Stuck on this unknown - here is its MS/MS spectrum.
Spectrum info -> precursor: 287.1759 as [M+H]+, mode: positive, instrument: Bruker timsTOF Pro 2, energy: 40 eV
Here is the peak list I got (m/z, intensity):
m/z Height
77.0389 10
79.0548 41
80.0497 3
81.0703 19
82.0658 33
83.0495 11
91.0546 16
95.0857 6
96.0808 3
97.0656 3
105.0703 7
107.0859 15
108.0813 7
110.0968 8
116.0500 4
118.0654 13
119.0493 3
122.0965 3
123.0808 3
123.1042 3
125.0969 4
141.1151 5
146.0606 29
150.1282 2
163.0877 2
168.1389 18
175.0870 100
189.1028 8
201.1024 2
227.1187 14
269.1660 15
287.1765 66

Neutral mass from [M+H]+: 287.1759 - 1.0073 = 286.1686 Da.
At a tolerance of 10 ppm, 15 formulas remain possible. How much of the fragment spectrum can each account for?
C17H22N2O2 +1.7 ppm, 99%
C14H23FN2O3 -2.3 ppm, 56%
C10H19FN8O +7.1 ppm, 63%
Assigned: C17H22N2O2; ppm error +1.7; rings + double bonds 8.
Fragment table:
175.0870 C10H11N2O+, loss of C7H12O
146.0606 C9H8NO+, loss of C8H15NO
82.0658 C5H8N+, loss of C12H15NO2
81.0703 C6H9+, loss of C11H14N2O2
79.0548 C6H7+, loss of C11H16N2O2
Output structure N#Cc1cccc(OCCN2CCC3CCC(O)C2C3)c1, formula C17H22N2O2.
